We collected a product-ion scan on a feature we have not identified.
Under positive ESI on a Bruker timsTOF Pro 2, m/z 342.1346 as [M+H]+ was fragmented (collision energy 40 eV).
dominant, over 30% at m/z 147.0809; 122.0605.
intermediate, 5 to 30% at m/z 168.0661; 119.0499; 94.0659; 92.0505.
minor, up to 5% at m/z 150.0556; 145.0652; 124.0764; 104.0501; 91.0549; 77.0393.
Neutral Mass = 341.1263
Precursor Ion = C19H20NO5+
Fragments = 147.0809 C10H11O+, 122.0605 C7H8NO+, 119.0499 C8H7O+, 94.0659 C6H8N+, 92.0505 C6H6N+
Formula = C19H19NO5
Groups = carboxylic acid, amide, benzene ring
Name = 2-{3-[2-(3,4-dihydro-2H-1-benzopyran-6-yl)acetamido]phenoxy}acetic acid
Smiles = O=C(O)COc1cccc(NC(=O)Cc2ccc3c(c2)CCCO3)c1
